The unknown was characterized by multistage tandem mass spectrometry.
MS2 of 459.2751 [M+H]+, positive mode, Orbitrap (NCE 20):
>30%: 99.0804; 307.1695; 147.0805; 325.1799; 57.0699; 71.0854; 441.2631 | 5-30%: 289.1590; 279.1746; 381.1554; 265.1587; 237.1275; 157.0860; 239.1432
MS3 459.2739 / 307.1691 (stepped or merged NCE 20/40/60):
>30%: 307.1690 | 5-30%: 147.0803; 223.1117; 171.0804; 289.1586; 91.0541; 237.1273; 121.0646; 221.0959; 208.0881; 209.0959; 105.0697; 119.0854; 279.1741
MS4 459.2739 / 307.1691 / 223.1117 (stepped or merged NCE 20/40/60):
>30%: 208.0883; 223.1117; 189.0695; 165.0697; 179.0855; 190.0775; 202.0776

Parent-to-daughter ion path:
C27H39O6+, minus C6H16O4 gives C21H23O2+, minus C5H8O gives C16H15O+
formula: C27H38O6
class: Pregnane steroids
name: prednisolone tebutate
smiles: OC1(C(=O)COC(=O)CC(C)(C)C)CCC2C3CCC4=CC(=O)C=CC4(C)C3C(O)CC21C
